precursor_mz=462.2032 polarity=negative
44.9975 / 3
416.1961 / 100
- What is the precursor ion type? [M+HCOO]-
- Candidate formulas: C25H27N3O3 (-0.6 ppm), C19H32ClF4NO2 (-1.9 ppm), C10H25F6N9O2 (+3.5 ppm), C13H30F2N7O4P (-3.6 ppm); 50 CHNOPSFCl formulas within 5 ppm
- Elemental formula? C25H27N3O3
- Precursor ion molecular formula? C26H28N3O5-
- Assign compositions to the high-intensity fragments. 416.1961 C25H26N3O3-
- What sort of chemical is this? Isoquinolines and derivatives / Isoquinolones and derivatives
- Any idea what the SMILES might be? COc1ccc2[nH]cc(CCNC(=O)c3cn(CC(C)C)c(=O)c4ccccc34)c2c1
- Instrument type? Orbitrap ID-X
- Energy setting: NCE 20
